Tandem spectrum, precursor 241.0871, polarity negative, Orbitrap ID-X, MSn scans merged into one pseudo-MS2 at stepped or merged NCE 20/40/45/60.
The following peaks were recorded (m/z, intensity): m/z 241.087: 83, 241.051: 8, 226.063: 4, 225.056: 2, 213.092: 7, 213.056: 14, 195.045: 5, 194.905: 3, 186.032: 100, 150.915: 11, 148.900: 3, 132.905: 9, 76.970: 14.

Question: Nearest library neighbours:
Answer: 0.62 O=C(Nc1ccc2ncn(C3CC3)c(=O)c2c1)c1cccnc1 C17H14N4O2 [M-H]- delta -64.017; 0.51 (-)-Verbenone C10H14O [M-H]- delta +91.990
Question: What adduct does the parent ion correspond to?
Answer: [M-H]-
Question: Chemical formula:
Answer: C15H14O3
Question: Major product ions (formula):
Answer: 226.063 C14H10O3-; 213.092 C14H13O2-; 213.056 C13H9O3-; 195.045 C13H7O2-; 186.032 C11H6O3-
Question: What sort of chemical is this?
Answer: Benzenoids > Naphthalenes > Naphthoquinones
Question: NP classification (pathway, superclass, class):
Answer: Polyketides; Naphthalenes
Question: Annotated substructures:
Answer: ketone, benzene ring, prenyl
Question: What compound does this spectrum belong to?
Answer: lapachol
Question: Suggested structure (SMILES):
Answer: CC(C)=CCC1=C(O)c2ccccc2C(=O)C1=O
